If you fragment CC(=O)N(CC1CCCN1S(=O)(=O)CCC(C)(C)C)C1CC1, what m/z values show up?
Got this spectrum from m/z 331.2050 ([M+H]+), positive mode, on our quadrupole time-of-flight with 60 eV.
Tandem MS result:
#mz	Intensity	annotation
68.0500	10	C4H6N+
70.0656	50	C4H8N+
77.0390	9	C6H5+
79.0550	6	C6H7+
80.0499	24	C5H6N+
81.0573	12	C5H7N+
82.0655	30	C5H8N+
83.0730	14	C5H9N+
84.0812	100	C5H10N+
85.0526	29	C4H7NO+
91.0546	12	C7H7+
93.0703	6	C7H9+
94.0655	60	C6H8N+
96.0812	30	C6H10N+
108.0811	39	C7H10N+
110.0969	26	C7H12N+
112.0762	8	C6H10NO+
113.0838	41	C6H11NO+
122.0966	46	C8H12N+
126.0916	43	C7H12NO+
